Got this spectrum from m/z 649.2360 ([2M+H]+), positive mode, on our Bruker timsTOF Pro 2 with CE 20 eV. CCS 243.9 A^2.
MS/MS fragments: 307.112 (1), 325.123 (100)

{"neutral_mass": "324.1144", "formula": "C15H20N2O4S", "rdbe": "7"}
